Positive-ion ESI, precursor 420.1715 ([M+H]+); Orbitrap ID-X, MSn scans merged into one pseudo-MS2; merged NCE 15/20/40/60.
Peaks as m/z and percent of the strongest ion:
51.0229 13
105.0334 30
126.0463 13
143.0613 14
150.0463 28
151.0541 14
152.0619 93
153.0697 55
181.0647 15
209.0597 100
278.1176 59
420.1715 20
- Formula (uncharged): C24H22FN3O3
- Resolved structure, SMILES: CCc1ncnc(OC2CCN(C(=O)c3ccccc3C(=O)c3ccccc3)C2)c1F
